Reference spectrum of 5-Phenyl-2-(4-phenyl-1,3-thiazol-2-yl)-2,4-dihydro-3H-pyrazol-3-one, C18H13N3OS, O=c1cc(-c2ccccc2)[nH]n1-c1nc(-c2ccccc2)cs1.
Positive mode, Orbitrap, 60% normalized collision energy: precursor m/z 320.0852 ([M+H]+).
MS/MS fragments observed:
103.0538 (100), 104.0490 (97), 116.0490 (48), 134.0180 (39), 135.0258 (49), 146.0596 (42), 148.0211 (50), 203.0270 (72)
